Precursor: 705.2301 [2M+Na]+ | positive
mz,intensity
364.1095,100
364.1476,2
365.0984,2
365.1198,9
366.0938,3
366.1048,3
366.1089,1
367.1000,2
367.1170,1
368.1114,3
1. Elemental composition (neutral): C18H19N3O2S
2. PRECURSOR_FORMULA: C36H38N6NaO4S2+
3. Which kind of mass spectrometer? Bruker timsTOF Pro 2
4. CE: 40 eV
5. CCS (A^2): 268.8
